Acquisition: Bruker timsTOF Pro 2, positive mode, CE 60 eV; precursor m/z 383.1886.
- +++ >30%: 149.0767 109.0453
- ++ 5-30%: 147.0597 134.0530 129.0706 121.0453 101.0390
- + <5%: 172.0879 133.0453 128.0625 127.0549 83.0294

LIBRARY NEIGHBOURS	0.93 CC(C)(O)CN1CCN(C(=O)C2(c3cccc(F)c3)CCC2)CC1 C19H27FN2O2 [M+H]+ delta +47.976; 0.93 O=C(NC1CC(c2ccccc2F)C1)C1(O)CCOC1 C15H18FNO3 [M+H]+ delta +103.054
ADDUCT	[M+H]+
FORMULA	C21H23FN4O2
DIAGNOSTIC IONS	109.0453 = fluorobenzyl
SMILES	NC(=O)c1cccnc1N1CCN(C(=O)C2(c3cccc(F)c3)CCC2)CC1
